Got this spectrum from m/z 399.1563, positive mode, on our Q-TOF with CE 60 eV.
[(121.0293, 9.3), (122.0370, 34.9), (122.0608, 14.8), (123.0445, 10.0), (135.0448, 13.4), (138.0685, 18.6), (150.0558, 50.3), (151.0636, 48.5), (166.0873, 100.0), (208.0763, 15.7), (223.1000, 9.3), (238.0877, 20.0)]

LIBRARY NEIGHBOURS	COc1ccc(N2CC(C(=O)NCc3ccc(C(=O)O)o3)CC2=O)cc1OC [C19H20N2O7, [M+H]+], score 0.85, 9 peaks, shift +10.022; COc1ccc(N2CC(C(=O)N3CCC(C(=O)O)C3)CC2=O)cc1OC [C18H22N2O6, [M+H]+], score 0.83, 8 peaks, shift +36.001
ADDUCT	[M+H]+
NEUTRAL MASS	398.1478
FORMULA	C21H22N2O6
SMILES	COc1ccc(N2CC(C(=O)NCc3cccc(C(=O)O)c3)CC2=O)cc1OC
